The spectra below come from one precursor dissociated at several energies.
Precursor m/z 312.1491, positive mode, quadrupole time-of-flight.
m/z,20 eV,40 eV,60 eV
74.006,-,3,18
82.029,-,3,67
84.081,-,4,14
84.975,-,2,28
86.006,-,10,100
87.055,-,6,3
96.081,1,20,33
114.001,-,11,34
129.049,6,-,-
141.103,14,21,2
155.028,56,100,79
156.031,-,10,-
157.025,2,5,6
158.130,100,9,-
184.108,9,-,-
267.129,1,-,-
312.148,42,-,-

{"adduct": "[M+H]+", "fragments": "158.130 C7H16N3O+, 155.028 C6H7N2OS+, 141.103 C7H13N2O+, 96.081 C6H10N+, 84.081 C5H10N+, 82.029 C4H4NO+", "formula": "C13H21N5O2S", "smiles": "CNc1snc(C)c1C(=O)NC1CCN(CC(N)=O)CC1", "name": "N-[1-(carbamoylmethyl)piperidin-4-yl]-3-methyl-5-(methylamino)-1,2-thiazole-4-carboxamide"}
